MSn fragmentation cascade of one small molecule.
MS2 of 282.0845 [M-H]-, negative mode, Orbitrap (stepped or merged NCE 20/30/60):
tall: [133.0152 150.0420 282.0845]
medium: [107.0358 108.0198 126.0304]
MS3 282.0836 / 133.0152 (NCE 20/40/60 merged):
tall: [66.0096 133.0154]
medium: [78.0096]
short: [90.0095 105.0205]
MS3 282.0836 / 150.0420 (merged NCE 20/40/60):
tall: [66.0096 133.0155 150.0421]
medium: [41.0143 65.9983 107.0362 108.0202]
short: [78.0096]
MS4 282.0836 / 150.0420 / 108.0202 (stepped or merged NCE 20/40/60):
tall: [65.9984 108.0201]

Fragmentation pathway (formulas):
C10H12N5O5-, minus C5H11NO4 gives C5HN4O-
C10H12N5O5-, minus C5H8O4 gives C5H4N5O-, minus CH2N2 gives C4H2N3O-
Formula	C10H13N5O5
Name	guanosine
Smiles	Nc1nc(=O)c2ncn(C3OC(CO)C(O)C3O)c2[nH]1
